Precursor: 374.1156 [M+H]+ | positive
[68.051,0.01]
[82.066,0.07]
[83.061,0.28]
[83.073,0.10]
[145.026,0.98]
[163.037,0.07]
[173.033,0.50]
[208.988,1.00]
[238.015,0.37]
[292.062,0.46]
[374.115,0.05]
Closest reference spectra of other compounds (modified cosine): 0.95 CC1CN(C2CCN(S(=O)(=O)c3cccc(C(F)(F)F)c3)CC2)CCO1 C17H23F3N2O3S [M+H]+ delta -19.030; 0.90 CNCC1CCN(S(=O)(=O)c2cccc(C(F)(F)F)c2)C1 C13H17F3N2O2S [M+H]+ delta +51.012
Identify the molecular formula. C16H18F3N3O2S
Which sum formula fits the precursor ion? C16H19F3N3O2S+
Q: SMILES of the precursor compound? Cc1cncn1C1CCN(S(=O)(=O)c2ccc(C(F)(F)F)cc2)CC1
Which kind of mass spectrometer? Bruker timsTOF Pro 2
Collision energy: 40 eV
CCS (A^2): 187.4
